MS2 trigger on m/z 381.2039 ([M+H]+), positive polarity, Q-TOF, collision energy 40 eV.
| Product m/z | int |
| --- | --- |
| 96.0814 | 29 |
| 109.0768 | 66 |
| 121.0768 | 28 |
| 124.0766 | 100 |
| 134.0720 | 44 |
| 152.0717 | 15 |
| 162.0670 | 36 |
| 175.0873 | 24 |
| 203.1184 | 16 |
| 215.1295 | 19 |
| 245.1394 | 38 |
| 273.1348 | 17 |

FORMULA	C20H24N6O2
SMILES	Cc1cccnc1NC(=O)C1CCCN(Cc2cc(-c3cnn(C)c3)no2)C1
